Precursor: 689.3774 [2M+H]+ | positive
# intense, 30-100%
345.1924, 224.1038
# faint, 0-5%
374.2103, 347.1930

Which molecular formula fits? C18H24N4O3. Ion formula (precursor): C36H49N8O6+. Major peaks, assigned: 345.1924 C18H25N4O3+, 224.1038 C10H14N3O3+. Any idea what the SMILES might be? Cc1cccc(NC(=O)CN(C)C(=O)c2cc(CN(C)C)on2)c1C. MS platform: Bruker timsTOF Pro 2. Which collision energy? 20 eV. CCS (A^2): 259.3.
